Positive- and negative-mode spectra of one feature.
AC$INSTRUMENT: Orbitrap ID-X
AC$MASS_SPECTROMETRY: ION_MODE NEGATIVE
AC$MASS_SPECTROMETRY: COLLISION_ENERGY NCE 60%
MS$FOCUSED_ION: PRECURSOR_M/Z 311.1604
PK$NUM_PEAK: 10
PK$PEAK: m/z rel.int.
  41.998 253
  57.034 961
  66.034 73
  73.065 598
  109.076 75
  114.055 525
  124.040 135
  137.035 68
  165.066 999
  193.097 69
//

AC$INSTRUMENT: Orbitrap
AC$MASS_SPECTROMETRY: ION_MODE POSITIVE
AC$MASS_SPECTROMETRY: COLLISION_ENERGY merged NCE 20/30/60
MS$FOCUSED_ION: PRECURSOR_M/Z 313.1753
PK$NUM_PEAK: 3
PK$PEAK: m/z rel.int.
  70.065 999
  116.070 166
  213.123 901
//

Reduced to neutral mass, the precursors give 312.1677 from 311.1604 as [M-H]-; 312.1680 from 313.1753 as [M+H]+.
1. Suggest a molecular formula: C15H24N2O5
2. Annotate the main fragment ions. from the [M+H]+ precursor, 213.123 C10H17N2O3+, 116.070 C5H10NO2+, 70.065 C4H8N+
3. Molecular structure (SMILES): CC(C)(C)OC(=O)N1CCCC1C(=O)N1CCCC1C(=O)O
4. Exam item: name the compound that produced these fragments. Boc-Pro-Pro-OH
